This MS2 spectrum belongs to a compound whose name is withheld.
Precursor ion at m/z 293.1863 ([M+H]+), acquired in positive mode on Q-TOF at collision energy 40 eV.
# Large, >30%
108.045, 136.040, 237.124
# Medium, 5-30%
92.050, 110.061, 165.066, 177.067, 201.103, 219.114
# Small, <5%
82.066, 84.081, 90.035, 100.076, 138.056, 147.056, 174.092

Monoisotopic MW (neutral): 292.1787
Note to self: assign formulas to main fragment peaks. 237.124 C12H17N2O3+, 136.040 C7H6NO2+, 108.045 C6H6NO+
Suggest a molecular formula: C16H24N2O3
What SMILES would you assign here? Cc1cc(C(=O)N2CCC(OC(C)(C)C)CC2)cc(O)n1
